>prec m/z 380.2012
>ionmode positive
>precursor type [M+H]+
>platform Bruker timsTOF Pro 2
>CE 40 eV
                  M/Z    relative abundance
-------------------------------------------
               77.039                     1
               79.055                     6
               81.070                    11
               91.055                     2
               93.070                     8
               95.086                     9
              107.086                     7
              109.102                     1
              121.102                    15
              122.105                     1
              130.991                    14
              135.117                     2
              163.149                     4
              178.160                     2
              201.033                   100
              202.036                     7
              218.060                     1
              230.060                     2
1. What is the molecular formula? C19H29N3O3S
2. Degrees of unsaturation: 7
3. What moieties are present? sulfonamide, pyrrolidine, pyrazole
4. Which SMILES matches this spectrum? O=S(=O)(c1cnn(C2CCOC2)c1)N1CCCC1CC1CC2CCC1C2
